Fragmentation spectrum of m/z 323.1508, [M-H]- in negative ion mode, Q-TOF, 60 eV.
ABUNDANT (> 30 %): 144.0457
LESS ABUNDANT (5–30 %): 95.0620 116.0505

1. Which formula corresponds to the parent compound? C18H20N4O2
2. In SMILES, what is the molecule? Cc1cc(C)n(CC(C)NC(=O)c2cc3ccccc3c(=O)[nH]2)n1
